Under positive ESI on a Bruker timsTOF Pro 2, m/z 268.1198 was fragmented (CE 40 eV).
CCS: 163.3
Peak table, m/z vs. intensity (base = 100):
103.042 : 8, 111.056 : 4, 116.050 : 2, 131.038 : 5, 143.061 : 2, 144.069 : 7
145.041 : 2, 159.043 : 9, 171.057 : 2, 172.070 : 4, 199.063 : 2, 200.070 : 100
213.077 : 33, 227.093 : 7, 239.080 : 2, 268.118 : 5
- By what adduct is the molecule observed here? [M+H]+
- Annotate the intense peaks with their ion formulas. 227.093 C12H11N4O+; 213.077 C11H9N4O+; 200.070 C10H8N4O+
- Looking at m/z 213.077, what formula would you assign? C11H9N4O+
- Precursor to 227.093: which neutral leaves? C2H3N
- Which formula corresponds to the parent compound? C14H13N5O
- Determine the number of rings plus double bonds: 11
- Identify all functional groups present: nitrile; benzene ring; pyrimidine
- Structure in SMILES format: CCCc1nc2c3ccccc3n(CC#N)c(=O)n2n1
